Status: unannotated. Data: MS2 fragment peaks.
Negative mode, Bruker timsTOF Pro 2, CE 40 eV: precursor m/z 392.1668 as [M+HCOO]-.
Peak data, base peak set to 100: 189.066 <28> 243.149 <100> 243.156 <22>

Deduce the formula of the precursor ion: C19H26N3O4S-
Determine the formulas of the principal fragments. 243.149 C15H19N2O-; 189.066 C10H9N2O2-
The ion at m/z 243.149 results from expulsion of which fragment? C4H7NO3S
Identify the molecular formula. C18H25N3O2S
Sum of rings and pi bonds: 8
Top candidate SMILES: NC(=O)NC(Cc1ccccc1)C(=O)N1CCSC2CCCCC21
